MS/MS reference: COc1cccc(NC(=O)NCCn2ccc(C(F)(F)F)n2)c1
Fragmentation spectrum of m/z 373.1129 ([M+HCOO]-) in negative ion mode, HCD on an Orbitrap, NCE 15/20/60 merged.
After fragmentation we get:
strong (>30%): 327.1056 204.0375 135.0165 122.0602 107.0368 44.9976
medium (5-30%): 41.9980 [CNO-]
weak (<5%): 87.0044
